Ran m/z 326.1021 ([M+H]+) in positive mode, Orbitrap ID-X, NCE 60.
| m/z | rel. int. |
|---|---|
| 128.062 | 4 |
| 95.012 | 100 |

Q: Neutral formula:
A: C18H15NO5
Q: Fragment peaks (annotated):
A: 95.012 C5H3O2+
Q: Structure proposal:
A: O=C(NCCc1ccc(OC(=O)c2ccco2)cc1)c1ccco1
